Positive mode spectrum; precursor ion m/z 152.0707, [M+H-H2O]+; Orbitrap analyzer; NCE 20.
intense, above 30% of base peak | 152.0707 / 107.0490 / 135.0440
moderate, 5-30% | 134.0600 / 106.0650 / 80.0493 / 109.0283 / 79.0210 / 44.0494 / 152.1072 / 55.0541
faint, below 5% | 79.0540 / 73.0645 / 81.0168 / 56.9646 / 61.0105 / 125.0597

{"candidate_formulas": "C8H11NO3 (+0.6 ppm), C6H13F2NS (+1.8 ppm)", "formula": "C8H11NO3", "rdbe": "4", "class": "Phenols / Benzenediols", "name": "norepinephrine", "smiles": "NCC(O)c1ccc(O)c(O)c1"}
